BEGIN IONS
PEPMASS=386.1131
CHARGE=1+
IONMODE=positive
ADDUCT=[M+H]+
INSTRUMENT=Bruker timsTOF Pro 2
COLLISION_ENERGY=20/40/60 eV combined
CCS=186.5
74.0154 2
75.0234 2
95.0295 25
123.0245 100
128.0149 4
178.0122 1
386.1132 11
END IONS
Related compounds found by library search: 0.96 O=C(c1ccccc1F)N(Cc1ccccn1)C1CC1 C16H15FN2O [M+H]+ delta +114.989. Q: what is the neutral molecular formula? C17H15F4N3O3. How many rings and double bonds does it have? 10. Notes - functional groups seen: amide; benzene ring; piperazine; trifluoromethyl; aryl fluoride. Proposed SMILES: Cc1noc(C(F)(F)F)c1C(=O)N1CCN(C(=O)c2ccc(F)cc2)CC1.
